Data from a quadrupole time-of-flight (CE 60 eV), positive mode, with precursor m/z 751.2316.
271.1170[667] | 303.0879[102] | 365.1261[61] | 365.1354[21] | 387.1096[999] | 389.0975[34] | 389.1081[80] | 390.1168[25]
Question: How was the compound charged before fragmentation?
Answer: [2M+Na]+
Question: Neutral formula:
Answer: C16H20N4O4S
Question: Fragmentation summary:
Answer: 387.1096 C16H20N4NaO4S+; 271.1170 C12H16N4NaO2+
Question: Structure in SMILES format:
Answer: Cc1nc(SC2CCOC2=O)c2c(=O)n(C)c(=O)n(CC(C)C)c2n1
